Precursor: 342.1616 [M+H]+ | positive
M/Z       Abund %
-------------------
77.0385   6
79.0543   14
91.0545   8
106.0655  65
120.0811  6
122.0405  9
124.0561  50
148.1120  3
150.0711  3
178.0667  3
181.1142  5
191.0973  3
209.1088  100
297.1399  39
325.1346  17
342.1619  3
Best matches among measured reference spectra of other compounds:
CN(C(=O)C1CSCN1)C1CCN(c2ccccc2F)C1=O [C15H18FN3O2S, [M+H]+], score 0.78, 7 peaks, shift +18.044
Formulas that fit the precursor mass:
C12H20FN9S (-0.9 ppm), C19H20FN3O2 (+1.1 ppm), C9H18F3N9O2 (+2.3 ppm); 42 CHNOPSFCl formulas within 10 ppm
Best-fit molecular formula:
C19H20FN3O2
Key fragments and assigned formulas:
325.1346 C19H18FN2O2+, 297.1399 C18H18FN2O+, 209.1088 C11H14FN2O+, 124.0561 C7H7FN+, 106.0655 C7H8N+
Observed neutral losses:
H3N (ammonia) to 325.1346; CH3NO (formamide (or NH3 + CO)) to 297.1399
Which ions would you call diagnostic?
91.0545 = benzyl/tropylium, 77.0385 = phenyl
Can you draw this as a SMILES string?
CN(C(=O)C(N)c1ccccc1)C1CCN(c2ccccc2F)C1=O
MS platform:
Bruker timsTOF Pro 2
Collision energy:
20/40/60 eV combined
Collision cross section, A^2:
182.9
